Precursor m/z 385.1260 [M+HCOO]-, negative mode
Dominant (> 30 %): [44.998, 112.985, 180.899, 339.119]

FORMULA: C16H24N2O2S2
NEUTRAL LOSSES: CH2O2 (formic acid from the adduct) to 339.119
GROUPS: amide, tertiary amine, thioether, thiophene
SMILES: Cc1csc(C(=O)NCC2(N3CCSCC3)CCOCC2)c1
INSTRUMENT: Orbitrap ID-X
COLLISION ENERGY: 20% (normalized)
